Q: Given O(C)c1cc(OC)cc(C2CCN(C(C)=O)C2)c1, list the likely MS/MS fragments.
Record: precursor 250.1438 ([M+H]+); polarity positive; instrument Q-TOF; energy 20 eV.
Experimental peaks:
165.0913 3
179.1070 22
191.1071 53
208.1336 78
250.1442 100
